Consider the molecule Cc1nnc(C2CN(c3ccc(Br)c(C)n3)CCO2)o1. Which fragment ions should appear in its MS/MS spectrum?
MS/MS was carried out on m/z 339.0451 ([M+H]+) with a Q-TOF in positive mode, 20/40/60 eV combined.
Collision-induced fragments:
data <- data.frame(productMz = c(90.034, 91.042, 132.069, 133.076, 134.084, 142.949, 169.960, 185.979, 198.987, 210.987, 212.966, 213.003, 226.002, 226.982, 227.018, 240.998, 255.013, 339.046),
  relInt = c(3, 4, 3, 13, 4, 14, 27, 2, 18, 8, 5, 100, 2, 3, 8, 5, 47, 73),
  assignment = c("C6H4N+", "C6H5N+", "C8H8N2+", "C8H9N2+", "C8H10N2+", NA, "C6H5BrN+", "C6H7BrN2+", "C7H8BrN2+", "C8H8BrN2+", "C7H6BrN2O+", "C8H10BrN2+", NA, "C8H8BrN2O+", "C9H12BrN2+", "C9H10BrN2O+", "C10H12BrN2O+", "C13H16BrN4O2+"))
